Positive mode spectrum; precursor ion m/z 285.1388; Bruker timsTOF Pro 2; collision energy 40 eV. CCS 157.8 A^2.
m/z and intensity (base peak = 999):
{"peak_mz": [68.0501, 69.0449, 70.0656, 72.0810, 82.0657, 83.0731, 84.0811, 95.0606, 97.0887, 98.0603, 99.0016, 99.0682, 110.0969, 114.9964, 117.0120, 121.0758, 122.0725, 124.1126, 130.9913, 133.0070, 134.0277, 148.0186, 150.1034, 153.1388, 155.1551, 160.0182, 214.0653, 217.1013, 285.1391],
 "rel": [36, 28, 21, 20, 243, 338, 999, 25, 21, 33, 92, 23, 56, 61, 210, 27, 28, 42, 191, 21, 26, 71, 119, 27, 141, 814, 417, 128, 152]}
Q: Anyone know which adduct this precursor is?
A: [M+H]+
Q: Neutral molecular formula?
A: C12H20N4O2S
Q: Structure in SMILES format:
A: O=S(=O)(c1ncc[nH]1)N1CCCC1CN1CCCC1
Q: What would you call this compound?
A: 2-({2-[(pyrrolidin-1-yl)methyl]pyrrolidin-1-yl}sulfonyl)-1H-imidazole
